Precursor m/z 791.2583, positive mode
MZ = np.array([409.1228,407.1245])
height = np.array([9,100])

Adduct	[2M+Na]+
Formula	C17H24N2O6S
Instrument	Bruker timsTOF Pro 2
Collision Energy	stepped 20/40/60 eV
Ccs	256.7
